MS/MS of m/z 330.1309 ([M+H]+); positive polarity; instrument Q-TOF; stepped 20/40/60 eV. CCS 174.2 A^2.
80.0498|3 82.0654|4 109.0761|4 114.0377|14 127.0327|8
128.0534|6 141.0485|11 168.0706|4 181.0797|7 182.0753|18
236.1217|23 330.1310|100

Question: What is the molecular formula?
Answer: C14H23N3O2S2
Question: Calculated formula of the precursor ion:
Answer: C14H24N3O2S2+
Question: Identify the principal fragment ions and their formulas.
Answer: 236.1217 C12H18N3S+, 182.0753 C8H12N3S+, 181.0797 C9H13N2S+, 141.0485 C6H9N2S+, 128.0534 C6H10NS+, 127.0327 C5H7N2S+, 114.0377 C5H8NS+, 82.0654 C5H8N+
Question: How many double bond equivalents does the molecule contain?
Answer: 5
Question: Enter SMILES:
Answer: CCS(=O)(=O)C1CCN(c2nc(C3CCCC3)ns2)CC1
Question: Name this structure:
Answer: 1-(3-cyclopentyl-1,2,4-thiadiazol-5-yl)-4-(ethanesulfonyl)piperidine
